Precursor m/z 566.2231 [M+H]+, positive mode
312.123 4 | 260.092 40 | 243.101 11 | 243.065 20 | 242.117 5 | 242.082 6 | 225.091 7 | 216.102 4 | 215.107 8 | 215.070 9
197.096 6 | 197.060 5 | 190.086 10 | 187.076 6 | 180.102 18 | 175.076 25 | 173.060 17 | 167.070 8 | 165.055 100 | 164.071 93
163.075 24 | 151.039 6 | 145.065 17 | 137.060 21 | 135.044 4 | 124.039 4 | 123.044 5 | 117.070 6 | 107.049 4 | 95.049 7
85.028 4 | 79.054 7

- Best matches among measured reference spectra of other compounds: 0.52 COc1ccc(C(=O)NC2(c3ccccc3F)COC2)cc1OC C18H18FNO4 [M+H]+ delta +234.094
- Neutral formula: C27H35NO12
- Which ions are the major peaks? 260.092 C14H14NO4+, 175.076 C11H11O2+, 165.055 C9H9O3+, 164.071 C9H10NO2+, 163.075 C10H11O2+
- Functional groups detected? ester, amide, phenol, alcohol, methoxy, glycoside, benzene ring
- Enter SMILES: C=CC1C(OC2OC(CO)C(O)C(O)C2O)OC=C(C(=O)OC)C1CC1c2cc(O)c(O)cc2CCN1C(C)=O
- Which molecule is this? Ipecoside
- MS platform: Orbitrap ID-X
- CE: NCE 60
